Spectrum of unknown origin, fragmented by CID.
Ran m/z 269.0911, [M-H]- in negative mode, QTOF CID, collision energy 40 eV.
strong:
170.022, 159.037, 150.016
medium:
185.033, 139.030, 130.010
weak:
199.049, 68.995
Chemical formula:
C13H13F3N2O
Structure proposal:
N#Cc1ccc(C(F)(F)F)c(NCC(O)C2CC2)c1
